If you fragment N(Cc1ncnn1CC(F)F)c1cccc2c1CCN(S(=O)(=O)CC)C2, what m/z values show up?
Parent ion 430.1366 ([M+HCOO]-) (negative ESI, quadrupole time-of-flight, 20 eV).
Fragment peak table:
mz,intensity,formula
93.0022,46,C2H5O2S-
344.1190,100,C16H18N5O2S-
364.1259,54,
CCS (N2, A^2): 192.3
